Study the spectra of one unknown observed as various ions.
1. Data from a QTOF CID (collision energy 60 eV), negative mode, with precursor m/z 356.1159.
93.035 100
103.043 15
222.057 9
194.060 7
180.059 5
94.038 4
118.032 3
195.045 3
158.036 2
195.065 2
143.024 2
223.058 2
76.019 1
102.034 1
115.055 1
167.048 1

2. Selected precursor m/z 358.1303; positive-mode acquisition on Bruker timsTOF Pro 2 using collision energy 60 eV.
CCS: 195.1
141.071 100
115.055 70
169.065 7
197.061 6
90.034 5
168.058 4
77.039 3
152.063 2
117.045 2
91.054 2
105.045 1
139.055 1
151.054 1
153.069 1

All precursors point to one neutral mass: 357.1232 from 356.1159 as [M-H]-; 357.1230 from 358.1303 as [M+H]+.
Proposed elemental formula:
C20H15N5O2
What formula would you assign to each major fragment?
from the [M-H]- precursor, 194.060 C13H8NO-, 118.032 C7H4NO-, 103.043 C7H5N-, 93.035 C6H5O-
In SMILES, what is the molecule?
O=C(Nc1cccc(-c2nnn[nH]2)c1)c1cccc(Oc2ccccc2)c1
